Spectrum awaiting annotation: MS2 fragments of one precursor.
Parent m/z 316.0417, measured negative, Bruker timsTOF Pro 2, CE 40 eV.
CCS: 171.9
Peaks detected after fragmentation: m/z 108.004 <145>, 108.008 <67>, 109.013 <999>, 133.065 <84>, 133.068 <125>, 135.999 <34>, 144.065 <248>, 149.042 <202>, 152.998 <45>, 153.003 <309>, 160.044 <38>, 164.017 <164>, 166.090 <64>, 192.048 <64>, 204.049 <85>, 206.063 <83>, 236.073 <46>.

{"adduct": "[M-H]-", "formula": "C13H16ClNO4S", "smiles": "CC(C(=O)N1CCOC(CC(=O)O)C1)c1ccc(Cl)s1"}
